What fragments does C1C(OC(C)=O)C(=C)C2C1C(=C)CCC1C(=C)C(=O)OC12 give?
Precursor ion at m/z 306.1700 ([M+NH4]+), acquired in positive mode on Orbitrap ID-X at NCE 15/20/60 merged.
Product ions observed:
strong (>30%): 229.1228
medium (5-30%): 79.0540 91.0540 105.0697 129.0698 137.0599 155.0855 183.1172 201.0914 201.1278 211.1122
weak (<5%): 93.0697 109.0282 117.0698 119.0854 131.0855 141.0699 145.1011 153.0698 157.1013
